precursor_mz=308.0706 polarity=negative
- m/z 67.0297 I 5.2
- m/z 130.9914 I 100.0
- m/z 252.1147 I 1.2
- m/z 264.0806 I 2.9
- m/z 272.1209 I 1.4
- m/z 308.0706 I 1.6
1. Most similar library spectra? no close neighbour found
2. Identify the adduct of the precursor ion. [M-H]-
3. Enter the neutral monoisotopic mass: 309.0783
4. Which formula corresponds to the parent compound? C13H15N3O4S
5. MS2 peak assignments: 130.9914 C3H3N2O2S-; 67.0297 C3H3N2-
6. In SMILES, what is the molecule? CC(C)(C(=O)O)c1ccc(NS(=O)(=O)c2cnc[nH]2)cc1
7. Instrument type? Orbitrap ID-X
8. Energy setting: 20% (normalized)
